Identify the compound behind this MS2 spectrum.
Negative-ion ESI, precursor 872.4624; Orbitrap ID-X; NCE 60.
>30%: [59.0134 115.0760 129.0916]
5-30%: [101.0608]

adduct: [M+HCOO]-
formula: C42H69NO15
name: josamycin
smiles: C1(OC2CC(C)(O)C(OC(=O)CC(C)C)C(C)O2)C(C)OC(OC2C(CC=O)CC(C)C(O)C=CC=CCC(C)OC(=O)CC(OC(C)=O)C2OC)C(O)C1N(C)C
